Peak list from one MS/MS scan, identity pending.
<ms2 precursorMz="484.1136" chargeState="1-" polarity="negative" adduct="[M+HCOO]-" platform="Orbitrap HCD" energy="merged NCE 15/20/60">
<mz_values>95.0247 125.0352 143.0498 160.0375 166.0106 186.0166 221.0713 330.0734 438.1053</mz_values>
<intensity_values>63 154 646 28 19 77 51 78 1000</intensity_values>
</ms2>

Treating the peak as [M+HCOO]- leaves a neutral of 484.1136 - 44.9982 = 439.1154 Da.
The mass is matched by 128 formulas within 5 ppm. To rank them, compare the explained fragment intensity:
C18H19F6N3OS +0.2 ppm, 100%
C18H14FN9O4 +0.3 ppm, 100%
C11H19F5N7O4P -0.5 ppm, 100%
C16H16F3N9OS +0.8 ppm, 100%
C23H16F3N3O3 +2.3 ppm, 100%
Both C23H16F3N3O3 and C18H14FN9O4 account for the product ions equally. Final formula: C23H16F3N3O3 (+2.3 ppm, RDBE 16).
With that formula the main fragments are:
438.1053 C23H15F3N3O3-, loss of formic acid from the adduct (CH2O2)
221.0713 C14H9N2O-, loss of C10H8F3NO4
143.0498 C10H7O-, loss of C14H10F3N3O4
125.0352 C5H5N2O2-, loss of C19H12F3NO3
95.0247 C4H3N2O-, loss of C20H14F3NO4
Spectrum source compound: O=C(Nc1cccc(C(F)(F)F)c1)c1cccc2cc(Oc3cc(CO)ncn3)ccc12, C23H16F3N3O3.
